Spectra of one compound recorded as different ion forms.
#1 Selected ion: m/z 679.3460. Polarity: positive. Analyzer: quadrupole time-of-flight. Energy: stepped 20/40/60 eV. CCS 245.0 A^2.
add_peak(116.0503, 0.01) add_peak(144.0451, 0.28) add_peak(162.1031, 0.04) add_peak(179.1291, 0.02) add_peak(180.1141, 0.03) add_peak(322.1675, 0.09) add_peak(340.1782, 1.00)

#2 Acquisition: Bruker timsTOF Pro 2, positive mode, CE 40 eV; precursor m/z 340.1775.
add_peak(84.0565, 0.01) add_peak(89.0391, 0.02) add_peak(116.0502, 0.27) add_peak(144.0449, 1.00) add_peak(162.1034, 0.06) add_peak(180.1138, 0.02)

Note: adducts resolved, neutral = 339.1694 from 679.3460 as [2M+H]+; 339.1702 from 340.1775 as [M+H]+.
formula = C18H21N5O2
fragments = from the [2M+H]+ precursor, 340.1782 C18H22N5O2+, 322.1675 C18H20N5O+, 162.1031 C9H12N3+, 144.0451 C9H6NO+
smiles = Cn1cnnc1C1CC(O)C(CNC(=O)c2cccc3[nH]ccc23)C1
name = N-{[(1R,2R,4S)-2-hydroxy-4-(4-methyl-4H-1,2,4-triazol-3-yl)cyclopentyl]methyl}-1H-indole-4-carboxamide
